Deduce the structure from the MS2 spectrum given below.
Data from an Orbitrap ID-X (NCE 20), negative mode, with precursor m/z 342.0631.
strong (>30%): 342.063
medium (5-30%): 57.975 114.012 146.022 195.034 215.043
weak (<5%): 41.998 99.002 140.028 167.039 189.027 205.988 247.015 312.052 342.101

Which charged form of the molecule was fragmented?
[M-H]-
Theoretical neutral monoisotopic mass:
343.0715
Which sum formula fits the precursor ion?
C13H11F3N5OS-
Which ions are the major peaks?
195.034 C7H7N4OS-, 114.012 C3H4N3S-, 41.998 CNO-
The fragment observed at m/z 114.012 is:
C3H4N3S-
Neutral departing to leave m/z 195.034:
C6H4F3N
Do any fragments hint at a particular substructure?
41.998 = cyanate
Deduce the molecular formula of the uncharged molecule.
C13H12F3N5OS
From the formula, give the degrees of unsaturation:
9
Moieties:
amide, pyridine, trifluoromethyl
Best-matching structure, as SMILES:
n1cc(C(=O)NC2CN(c3nnc(C)s3)C2)ccc1C(F)(F)F
